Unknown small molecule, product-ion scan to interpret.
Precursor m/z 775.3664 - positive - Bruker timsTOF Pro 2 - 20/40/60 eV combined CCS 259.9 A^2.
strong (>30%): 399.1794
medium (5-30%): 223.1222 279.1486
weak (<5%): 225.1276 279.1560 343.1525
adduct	[2M+Na]+
neutral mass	376.1899
precursor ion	C44H48N8NaO4+
fragments	399.1794 C22H24N4NaO2+; 343.1525 C19H20N4NaO+; 279.1486 C18H19N2O+; 223.1222 C15H15N2+
formula	C22H24N4O2
rdbe	13
groups	lactam; aniline nitrogen; benzene ring
name	1-benzyl-5-[(5-ethyl-1,2,4-oxadiazol-3-yl)methyl]-3-methyl-2,3,4,5-tetrahydro-1H-1,5-benzodiazepin-2-one
smiles	CCc1nc(CN2CC(C)C(=O)N(Cc3ccccc3)c3ccccc32)no1
